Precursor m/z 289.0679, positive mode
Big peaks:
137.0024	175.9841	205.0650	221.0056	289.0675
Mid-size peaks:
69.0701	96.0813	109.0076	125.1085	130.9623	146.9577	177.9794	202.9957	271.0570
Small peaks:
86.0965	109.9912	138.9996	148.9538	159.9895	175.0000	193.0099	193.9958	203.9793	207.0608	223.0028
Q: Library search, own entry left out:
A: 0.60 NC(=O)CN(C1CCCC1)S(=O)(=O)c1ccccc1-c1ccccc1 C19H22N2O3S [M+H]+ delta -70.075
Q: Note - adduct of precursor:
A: [M+H]+
Q: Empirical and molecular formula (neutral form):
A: C11H16N2O3S2
Q: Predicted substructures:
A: amide, sulfonamide, thiophene
Q: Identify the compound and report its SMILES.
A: O=C(CNS(=O)(=O)c1cccs1)NC1CCCC1
Q: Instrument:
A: Bruker timsTOF Pro 2
Q: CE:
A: 20 eV
Q: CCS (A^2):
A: 165.4
